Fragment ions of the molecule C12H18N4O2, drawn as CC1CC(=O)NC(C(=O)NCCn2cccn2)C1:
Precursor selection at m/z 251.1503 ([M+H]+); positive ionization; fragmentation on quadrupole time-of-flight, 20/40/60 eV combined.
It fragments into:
<productMz>183.1133 72.0445 112.0761 251.1505 69.0337 112.0876 165.1031</productMz>
<rel_int>100.0 68.8 59.7 33.4 27.9 18.6 2.1</rel_int>
CCS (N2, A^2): 160.9
